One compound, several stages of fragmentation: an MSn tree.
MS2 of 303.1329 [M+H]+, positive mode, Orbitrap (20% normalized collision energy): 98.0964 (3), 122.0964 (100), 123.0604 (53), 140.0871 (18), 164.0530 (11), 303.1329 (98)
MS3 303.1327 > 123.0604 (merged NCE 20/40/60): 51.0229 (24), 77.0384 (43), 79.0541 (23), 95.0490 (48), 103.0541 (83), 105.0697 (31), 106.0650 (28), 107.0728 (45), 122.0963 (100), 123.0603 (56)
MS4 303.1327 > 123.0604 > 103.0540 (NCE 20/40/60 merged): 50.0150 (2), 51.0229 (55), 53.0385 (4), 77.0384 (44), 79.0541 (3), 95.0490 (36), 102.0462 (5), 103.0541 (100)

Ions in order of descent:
C17H20FN2S+ -(C9H12N2S)-> C8H8F+ -(FH)-> C8H7+
{"formula": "C17H19FN2S", "smiles": "Cc1ccc(C)c(NC(=S)NCCc2ccc(F)cc2)c1"}
